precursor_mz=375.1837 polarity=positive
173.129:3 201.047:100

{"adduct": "[M+H]+", "neutral_mass": "374.1761", "formula": "C21H27ClN2O2", "class": "Diphenylmethanes", "name": "hydroxyzine", "smiles": "OCCOCCN1CCN(C(c2ccccc2)c2ccc(Cl)cc2)CC1", "instrument": "Orbitrap ID-X", "collision_energy": "NCE 20"}
